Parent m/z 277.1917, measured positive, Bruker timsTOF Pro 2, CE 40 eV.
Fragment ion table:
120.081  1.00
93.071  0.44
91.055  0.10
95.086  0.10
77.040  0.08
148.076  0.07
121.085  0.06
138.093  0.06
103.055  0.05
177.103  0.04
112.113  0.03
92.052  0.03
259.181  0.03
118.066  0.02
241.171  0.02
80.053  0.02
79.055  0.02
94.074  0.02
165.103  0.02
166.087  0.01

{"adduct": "[M+H]+", "neutral_mass": "276.1838", "precursor_ion": "C16H25N2O2+", "fragments": "148.076 C9H10NO+; 120.081 C8H10N+; 95.086 C7H11+; 93.071 C7H9+; 91.055 C7H7+", "formula": "C16H24N2O2", "rdbe": "6", "groups": "amide; alcohol; pyridine", "smiles": "CC(C)c1cccc(C(=O)N2CCCC(C)(O)CC2)n1"}
